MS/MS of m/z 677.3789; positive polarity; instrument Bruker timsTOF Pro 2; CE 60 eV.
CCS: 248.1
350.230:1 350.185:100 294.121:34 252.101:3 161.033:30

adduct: [2M+Na]+
neutral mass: 327.1947
formula: C19H25N3O2
groups: amide, benzene ring
smiles: c1ccc2c(c1)N(C(=O)CCCc1nc(C(C)(C)C)no1)C(C)C2
